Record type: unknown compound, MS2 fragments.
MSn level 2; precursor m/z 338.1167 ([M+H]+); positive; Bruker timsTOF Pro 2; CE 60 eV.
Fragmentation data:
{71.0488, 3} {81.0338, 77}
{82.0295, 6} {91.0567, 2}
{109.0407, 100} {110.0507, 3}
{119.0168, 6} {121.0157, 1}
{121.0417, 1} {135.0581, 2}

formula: C15H19N3O4S
smiles: C(c1ccoc1)N(C)C(=O)c1cnn(C2CCS(=O)(=O)C2)c1C
